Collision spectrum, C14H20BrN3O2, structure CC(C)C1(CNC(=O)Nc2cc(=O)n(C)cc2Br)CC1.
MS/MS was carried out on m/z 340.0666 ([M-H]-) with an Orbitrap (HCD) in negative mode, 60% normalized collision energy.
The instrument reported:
121.0406 Th / 999 (C6H5N2O-), 106.0171 Th / 962, 78.9185 Th / 482 (Br-), 200.9673 Th / 182 (C6H6BrN2O-), 111.0563 Th / 45 (C5H7N2O-), 41.9981 Th / 36 (CNO-), 93.0456 Th / 28 (C5H5N2-), 103.0300 Th / 26 (C6H3N2-), 94.0296 Th / 22 (C5H4NO-)
